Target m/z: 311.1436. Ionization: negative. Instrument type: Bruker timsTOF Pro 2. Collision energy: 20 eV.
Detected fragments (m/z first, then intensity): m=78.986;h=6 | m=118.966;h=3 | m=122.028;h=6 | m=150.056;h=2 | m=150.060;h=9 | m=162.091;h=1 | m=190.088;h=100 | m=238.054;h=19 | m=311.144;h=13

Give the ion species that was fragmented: [M-H]-. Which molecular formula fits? C15H24N2O3S. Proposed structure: O=S(=O)(CC(=O)NC(C)c1ccc(C)cc1)N(CC)CC. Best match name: 2-(diethylsulfamoyl)-N-[1-(4-methylphenyl)ethyl]acetamide.
